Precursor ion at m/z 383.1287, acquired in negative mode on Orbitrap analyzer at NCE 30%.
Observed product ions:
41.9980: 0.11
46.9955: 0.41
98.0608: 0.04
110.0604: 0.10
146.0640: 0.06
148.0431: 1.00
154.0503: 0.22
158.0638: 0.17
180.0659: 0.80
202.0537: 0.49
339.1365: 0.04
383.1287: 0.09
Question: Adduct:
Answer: [M-H]-
Question: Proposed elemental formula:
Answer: C17H24N2O6S
Question: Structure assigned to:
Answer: N-((3,4-dimethoxyphenyl)carbonyl)-beta-alanylmethionine
Question: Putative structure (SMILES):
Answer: COc1ccc(C(=O)NCCC(=O)NC(CCSC)C(=O)O)cc1OC
